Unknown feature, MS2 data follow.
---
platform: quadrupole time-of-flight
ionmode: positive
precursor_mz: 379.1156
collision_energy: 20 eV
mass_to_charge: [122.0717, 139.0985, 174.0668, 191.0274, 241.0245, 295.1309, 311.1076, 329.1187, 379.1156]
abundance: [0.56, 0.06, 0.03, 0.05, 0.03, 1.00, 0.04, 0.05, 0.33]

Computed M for [M+H]+: 379.1156 - 1.0073 = 378.1083
Mass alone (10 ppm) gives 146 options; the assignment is C16H16F2N6OS, error +2.3 ppm, RDBE 11.
Peak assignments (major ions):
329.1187 C15H17N6OS+, loss of CF2
311.1076 C15H15N6S+, loss of CH2F2O
295.1309 C15H15N6O+, loss of CH2F2S
191.0274 C9H7N2OS+, loss of C7H10F2N4
174.0668 C9H8N3O+, loss of C7H9F2N3S
122.0717 C6H8N3+, loss of C10H9F2N3OS
Taken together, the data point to O=C(Cn1c(SC(F)F)nc2ccccc21)NCCNc1cnccn1 (C16H16F2N6OS).
